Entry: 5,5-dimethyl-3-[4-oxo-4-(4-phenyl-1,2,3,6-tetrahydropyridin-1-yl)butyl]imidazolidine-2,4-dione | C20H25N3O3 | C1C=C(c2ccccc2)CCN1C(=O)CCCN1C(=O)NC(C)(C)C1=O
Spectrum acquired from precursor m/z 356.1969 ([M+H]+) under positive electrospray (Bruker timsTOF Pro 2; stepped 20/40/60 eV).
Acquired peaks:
143.0864 100 C11H11+
197.0929 77 C9H13N2O3+
128.0625 75 C10H8+
169.0981 58 C8H13N2O2+
356.1972 57 C20H26N3O3+
141.1027 28 C7H13N2O+
98.0600 14 C5H8NO+
127.0546 14 C10H7+
115.0544 13 C9H7+
141.0681 9
113.0713 8 C5H9N2O+
154.0868 8 C8H12NO2+
86.0601 7 C4H8NO+
84.0444 7 C4H6NO+
226.1192 7 C10H16N3O3+
160.1132 6 C11H14N+
91.0540 5
126.0918 5 C7H12NO+
214.1195 4 C9H16N3O3+
142.0762 2
Collision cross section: 192.9
